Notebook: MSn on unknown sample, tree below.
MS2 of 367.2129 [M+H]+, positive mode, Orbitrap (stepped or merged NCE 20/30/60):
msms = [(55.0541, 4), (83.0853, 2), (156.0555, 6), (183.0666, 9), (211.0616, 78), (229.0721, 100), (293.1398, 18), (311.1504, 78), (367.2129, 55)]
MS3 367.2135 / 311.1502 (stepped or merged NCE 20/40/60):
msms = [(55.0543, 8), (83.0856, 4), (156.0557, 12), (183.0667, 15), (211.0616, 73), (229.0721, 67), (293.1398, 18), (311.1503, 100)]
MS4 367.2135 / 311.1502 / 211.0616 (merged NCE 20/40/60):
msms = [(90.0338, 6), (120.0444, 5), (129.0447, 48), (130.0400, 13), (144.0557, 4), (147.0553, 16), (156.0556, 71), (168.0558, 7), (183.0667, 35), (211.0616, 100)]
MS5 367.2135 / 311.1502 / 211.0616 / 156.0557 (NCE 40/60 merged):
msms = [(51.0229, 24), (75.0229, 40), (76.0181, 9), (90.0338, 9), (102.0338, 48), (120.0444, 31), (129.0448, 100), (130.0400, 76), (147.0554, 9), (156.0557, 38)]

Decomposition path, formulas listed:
C21H27N4O2+, minus C4H8 gives C17H19N4O2+, minus C6H12O gives C11H7N4O+, minus C2HNO gives C9H6N3+
1. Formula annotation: C21H26N4O2
2. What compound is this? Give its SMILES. CCC(C)OC(=O)c1c(N)n(C2CCCCC2)c2nc3ccccc3nc12
